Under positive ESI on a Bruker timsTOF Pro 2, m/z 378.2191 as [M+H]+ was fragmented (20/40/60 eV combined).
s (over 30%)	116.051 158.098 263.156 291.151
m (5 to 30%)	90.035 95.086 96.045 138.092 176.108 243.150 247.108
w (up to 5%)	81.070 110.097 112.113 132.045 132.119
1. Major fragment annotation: 291.151 C16H20FN2O2+, 263.156 C15H20FN2O+, 243.150 C15H19N2O+, 158.098 C8H13FNO+, 138.092 C8H12NO+, 116.051 C5H7FNO+, 96.045 C5H6NO+, 95.086 C7H11+
2. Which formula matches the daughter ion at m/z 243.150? C15H19N2O+
3. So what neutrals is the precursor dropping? C4H9NO (morpholine) to 291.151
4. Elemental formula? C20H28FN3O3
5. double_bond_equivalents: 8
6. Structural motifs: amide, urea, benzene ring, morpholine
7. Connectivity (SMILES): CC1(F)CCCCN(C(=O)NC(C(=O)N2CCOCC2)c2ccccc2)C1
